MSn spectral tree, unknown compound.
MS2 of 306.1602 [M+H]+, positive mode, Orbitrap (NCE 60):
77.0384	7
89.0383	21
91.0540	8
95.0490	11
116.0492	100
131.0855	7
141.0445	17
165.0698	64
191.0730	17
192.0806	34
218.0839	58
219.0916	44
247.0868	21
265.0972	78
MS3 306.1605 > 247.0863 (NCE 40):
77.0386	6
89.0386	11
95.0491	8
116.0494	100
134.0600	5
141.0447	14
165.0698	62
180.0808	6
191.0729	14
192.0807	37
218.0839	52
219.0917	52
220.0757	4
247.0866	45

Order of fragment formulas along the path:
C19H20N3O+ -(C3H9N)-> C16H11N2O+
FORMULA: C19H19N3O
SMILES: CCN(C)C(=O)c1cc(-c2ccccc2)n(-c2ccccc2)n1
